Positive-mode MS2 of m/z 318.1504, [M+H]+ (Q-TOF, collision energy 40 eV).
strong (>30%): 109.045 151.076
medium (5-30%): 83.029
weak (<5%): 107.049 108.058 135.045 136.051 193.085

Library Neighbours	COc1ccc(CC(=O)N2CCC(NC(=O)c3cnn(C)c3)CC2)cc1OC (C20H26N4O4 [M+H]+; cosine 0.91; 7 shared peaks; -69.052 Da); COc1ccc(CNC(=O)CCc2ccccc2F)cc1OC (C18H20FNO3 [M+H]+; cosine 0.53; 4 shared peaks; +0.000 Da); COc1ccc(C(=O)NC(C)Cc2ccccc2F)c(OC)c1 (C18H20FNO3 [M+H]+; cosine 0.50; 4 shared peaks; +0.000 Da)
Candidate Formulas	C18H20FNO3 (+1.3 ppm), C9H25FN5O2PS (-6.1 ppm), C11H17F2N7O2 (+6.1 ppm), C11H25F2N3OS2 (+7.6 ppm), C16H19F4NO (+9.0 ppm); 38 CHNOPSFCl formulas within 10 ppm
Formula	C18H20FNO3
Fragments	109.045 C7H6F+
Diagnostic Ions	109.045 = fluorobenzyl; 107.049 = hydroxybenzyl
Rdbe	9
Smiles	c1cc(CCC(=O)NCc2ccc(F)cc2)cc(OC)c1OC
Name	3-(3,4-dimethoxyphenyl)-N-[(4-fluorophenyl)methyl]propanamide
